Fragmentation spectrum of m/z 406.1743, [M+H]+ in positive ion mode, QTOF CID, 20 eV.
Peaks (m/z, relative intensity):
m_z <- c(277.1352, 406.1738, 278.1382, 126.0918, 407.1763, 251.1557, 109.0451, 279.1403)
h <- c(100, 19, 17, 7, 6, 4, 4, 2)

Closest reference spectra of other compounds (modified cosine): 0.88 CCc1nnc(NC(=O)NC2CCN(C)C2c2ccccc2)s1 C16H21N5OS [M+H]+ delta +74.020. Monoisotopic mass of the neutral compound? 405.1664. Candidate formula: C21H22F3N3O2. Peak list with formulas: 277.1352 C15H18FN2O2+; 251.1557 C14H20FN2O+; 126.0918 C7H12NO+. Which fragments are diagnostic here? 109.0451 = fluorobenzyl. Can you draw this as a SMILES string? O=C(CC1CCCN(C(=O)Nc2ccc(F)c(F)c2)C1)NCc1ccc(F)cc1.
